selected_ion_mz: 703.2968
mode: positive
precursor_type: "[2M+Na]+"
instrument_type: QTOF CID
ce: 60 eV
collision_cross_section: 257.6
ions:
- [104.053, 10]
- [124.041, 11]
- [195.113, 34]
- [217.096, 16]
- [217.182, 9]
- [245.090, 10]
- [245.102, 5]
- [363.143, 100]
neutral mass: 340.1535
formula: C18H20N4O3
smiles: Cc1nc(C)c(C(=O)NC(c2nc(-c3ccccc3)no2)C(C)C)o1
name: 2,4-dimethyl-N-[2-methyl-1-(3-phenyl-1,2,4-oxadiazol-5-yl)propyl]-1,3-oxazole-5-carboxamide
